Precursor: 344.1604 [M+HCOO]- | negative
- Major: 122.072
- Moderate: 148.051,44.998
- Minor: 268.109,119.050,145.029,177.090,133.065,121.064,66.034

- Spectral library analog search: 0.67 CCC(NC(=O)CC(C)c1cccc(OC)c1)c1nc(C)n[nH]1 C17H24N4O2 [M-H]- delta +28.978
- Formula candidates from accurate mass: C12H22ClN7 (-1.1 ppm), C17H21N3O2 (-3.9 ppm), C10H26N3O5P (+4.0 ppm); 12 CHNOPSFCl formulas within 5 ppm
- Formula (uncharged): C17H21N3O2
- Report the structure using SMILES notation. c1(CC(C)C(=O)Nc2cc(C3CC3)[nH]n2)ccc(OC)cc1
- Instrument: Orbitrap ID-X
- CE: NCE 60
